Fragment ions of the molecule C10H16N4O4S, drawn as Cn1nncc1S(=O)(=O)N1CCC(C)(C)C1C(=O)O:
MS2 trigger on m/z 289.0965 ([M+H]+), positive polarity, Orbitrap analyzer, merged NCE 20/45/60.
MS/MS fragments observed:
strong (>30%): 289.097
medium (5-30%): 98.096 82.040 83.047 84.055 54.034
weak (<5%): 96.080 175.028 99.042 55.054 42.034
